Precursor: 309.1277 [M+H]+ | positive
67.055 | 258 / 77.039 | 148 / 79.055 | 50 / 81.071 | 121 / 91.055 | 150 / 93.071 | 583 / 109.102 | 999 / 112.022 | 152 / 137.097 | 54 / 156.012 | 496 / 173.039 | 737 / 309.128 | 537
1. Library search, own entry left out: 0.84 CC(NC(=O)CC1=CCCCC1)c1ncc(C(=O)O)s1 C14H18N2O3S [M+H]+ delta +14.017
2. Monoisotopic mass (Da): 308.1195
3. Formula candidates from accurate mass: C8H20N8OS2 (+0.9 ppm), C15H20N2O3S (+3.1 ppm), C12H24N2O3S2 (-7.8 ppm); 42 CHNOPSFCl formulas within 10 ppm
4. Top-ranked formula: C15H20N2O3S
5. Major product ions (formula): 156.012 C6H6NO2S+; 112.022 C5H6NS+; 109.102 C8H13+; 93.071 C7H9+; 67.055 C5H7+
6. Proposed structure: C(=O)(O)Cc1csc(CNC(=O)C2CC3CC3CC2C)n1
7. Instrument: Bruker timsTOF Pro 2
8. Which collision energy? stepped 20/40/60 eV
9. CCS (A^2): 175.1
